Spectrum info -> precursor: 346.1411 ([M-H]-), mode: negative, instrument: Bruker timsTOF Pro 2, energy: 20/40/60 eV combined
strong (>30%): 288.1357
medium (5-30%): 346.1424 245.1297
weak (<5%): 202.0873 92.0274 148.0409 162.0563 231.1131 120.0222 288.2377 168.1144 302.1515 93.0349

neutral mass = 347.1481
formula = C17H21N3O5
fragments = 288.1357 C15H18N3O3-, 245.1297 C14H17N2O2-, 202.0873 C12H12NO2-
smiles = O=C(O)COc1ccc(C(=O)N2CCCC(N3CCNC3=O)C2)cc1
